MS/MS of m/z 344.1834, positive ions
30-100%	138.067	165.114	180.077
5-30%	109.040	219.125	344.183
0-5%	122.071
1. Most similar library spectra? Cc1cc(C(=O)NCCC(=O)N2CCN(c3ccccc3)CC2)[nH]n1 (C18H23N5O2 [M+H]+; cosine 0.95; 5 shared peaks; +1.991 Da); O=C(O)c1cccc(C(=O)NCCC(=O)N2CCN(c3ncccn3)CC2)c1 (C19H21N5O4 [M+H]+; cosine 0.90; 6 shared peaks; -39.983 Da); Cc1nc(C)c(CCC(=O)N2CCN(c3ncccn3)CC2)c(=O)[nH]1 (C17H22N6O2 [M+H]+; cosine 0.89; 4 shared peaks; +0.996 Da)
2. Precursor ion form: [M+H]+
3. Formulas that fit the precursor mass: C16H21N7O2 (+1.3 ppm), C20H25NO4 (-6.5 ppm), C10H26ClN7O4 (+7.7 ppm); 41 CHNOPSFCl formulas within 10 ppm
4. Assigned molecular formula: C16H21N7O2
5. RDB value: 10
6. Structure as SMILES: Cc1cc(C(=O)NCCC(=O)N2CCN(c3ncccn3)CC2)[nH]n1
7. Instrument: Bruker timsTOF Pro 2
8. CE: 20 eV
9. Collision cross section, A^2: 187.8
